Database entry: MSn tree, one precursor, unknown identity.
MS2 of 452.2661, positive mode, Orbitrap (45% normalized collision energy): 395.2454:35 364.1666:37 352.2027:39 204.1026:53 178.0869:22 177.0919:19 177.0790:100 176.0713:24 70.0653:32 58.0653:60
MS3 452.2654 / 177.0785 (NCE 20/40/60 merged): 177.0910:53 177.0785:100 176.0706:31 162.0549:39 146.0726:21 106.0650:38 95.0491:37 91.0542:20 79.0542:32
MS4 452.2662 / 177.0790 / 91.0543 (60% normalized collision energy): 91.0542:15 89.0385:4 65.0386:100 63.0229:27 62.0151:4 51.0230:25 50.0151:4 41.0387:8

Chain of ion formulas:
C25H34N5O3+, minus C15H23N4O gives C10H11NO2+, minus C3H4NO2 gives C7H7+
How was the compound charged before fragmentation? [M+H]+. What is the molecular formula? C25H33N5O3. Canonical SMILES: CNC(=O)N1N=C(c2ccc(N3CCN(C)CC3)cc2)c2cc(OC)c(OC)cc2CC1C. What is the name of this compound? (rac)-BAY1238097.
